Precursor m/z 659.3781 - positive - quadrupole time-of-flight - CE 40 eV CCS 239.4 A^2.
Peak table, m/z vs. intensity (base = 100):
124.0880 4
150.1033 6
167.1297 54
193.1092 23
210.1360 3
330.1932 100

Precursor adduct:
[2M+H]+
Provide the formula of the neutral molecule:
C17H23N5O2
Annotated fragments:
330.1932 C17H24N5O2+, 193.1092 C9H13N4O+, 167.1297 C8H15N4+, 150.1033 C8H12N3+, 124.0880 C6H10N3+
Detected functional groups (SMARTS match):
phenol, urea, benzene ring
Give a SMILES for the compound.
CC(NC(=O)NC(C)c1cccc(O)c1)c1nnc2n1CCCC2
